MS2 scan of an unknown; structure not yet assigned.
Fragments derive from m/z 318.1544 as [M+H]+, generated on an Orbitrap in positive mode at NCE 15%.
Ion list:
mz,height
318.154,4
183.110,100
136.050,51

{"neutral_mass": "317.1463", "precursor_ion": "C13H19F3N5O+", "fragments": "183.110 C7H14F3N2+; 136.050 C6H6N3O+", "formula": "C13H18F3N5O", "rdbe": "6", "groups": "tertiary amine, urea, pyrimidine, trifluoromethyl", "smiles": "c1(C)nccc(NC(=O)N2CCCN(CC(F)(F)F)CC2)n1"}
